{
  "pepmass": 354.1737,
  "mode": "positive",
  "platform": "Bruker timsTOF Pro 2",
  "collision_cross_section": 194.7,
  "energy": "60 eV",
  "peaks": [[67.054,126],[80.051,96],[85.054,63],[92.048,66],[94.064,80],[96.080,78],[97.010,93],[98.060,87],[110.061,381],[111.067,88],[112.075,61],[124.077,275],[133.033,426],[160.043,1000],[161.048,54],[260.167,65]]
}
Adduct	[M+H]+
Neutral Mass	353.1661
Candidate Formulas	C18H27NO4S (+1.0 ppm), C21H24ClN3 (+1.6 ppm), C10H23F4N5O4 (-6.2 ppm); 44 CHNOPSFCl formulas within 10 ppm
Formula	C18H27NO4S
Groups	amide, sulfone, benzene ring
Smiles	CC(C)(C)c1ccc(OCCNC(=O)CC2CCS(=O)(=O)C2)cc1
